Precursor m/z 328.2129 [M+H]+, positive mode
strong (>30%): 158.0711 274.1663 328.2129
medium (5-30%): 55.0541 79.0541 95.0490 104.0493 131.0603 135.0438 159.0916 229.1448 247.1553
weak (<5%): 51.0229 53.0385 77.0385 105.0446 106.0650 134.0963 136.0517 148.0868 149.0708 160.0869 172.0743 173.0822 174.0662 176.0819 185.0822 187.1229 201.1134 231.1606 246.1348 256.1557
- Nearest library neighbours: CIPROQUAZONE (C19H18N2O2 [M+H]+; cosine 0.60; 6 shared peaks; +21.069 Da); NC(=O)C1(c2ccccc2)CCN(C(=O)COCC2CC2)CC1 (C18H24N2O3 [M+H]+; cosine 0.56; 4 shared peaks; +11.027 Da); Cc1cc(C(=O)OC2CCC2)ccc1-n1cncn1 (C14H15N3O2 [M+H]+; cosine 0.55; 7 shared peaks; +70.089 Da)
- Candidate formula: C18H25N5O
- Connectivity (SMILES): CCN(CC)c1nc(C(=O)NCC2CC2)nc2nc(C)cc(C)c12
- Known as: N-(CYCLOPROPYLMETHYL)-4-(DIETHYLAMINO)-5,7-DIMETHYLPYRIDO[2,3-D]PYRIMIDINE-2-CARBOXAMIDE
- Instrument: Orbitrap ID-X, MSn scans merged into one pseudo-MS2
- CE: NCE 20/40/45/60 merged
